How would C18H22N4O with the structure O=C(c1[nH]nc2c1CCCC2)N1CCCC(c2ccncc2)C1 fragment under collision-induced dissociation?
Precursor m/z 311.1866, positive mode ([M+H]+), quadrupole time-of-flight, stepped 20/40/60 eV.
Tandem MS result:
Small: m/z 163.1232, 77.0389, 132.0804, 144.0811, 94.0656, 121.0400
Medium: m/z 130.0656, 131.0728
Large: m/z 149.0715, 311.1872, 146.0969, 120.0812
Ion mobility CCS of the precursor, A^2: 180.5
